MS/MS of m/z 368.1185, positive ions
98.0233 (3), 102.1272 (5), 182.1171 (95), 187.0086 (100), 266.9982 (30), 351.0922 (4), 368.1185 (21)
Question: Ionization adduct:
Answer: [M+H]+
Question: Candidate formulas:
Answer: C17H22ClN3O2S (-2.5 ppm), C8H21ClF2N7O3P (+3.3 ppm), C10H22FNO12 (-3.8 ppm), C25H18ClN (-4.2 ppm), C10H22ClN9S2 (-4.3 ppm); 54 CHNOPSFCl formulas within 5 ppm
Question: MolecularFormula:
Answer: C17H22ClN3O2S
Question: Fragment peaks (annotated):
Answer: 351.0922 C17H20ClN2O2S+, 266.9982 C11H8ClN2O2S+, 187.0086 C7H8ClN2S+, 182.1171 C10H16NO2+, 102.1272 C6H16N+
Question: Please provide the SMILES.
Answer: C(CCCCC)NC(=O)CC1SC(Nc2ccc(Cl)cc2)=NC1=O
Question: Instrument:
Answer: Orbitrap ID-X
Question: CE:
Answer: NCE 20
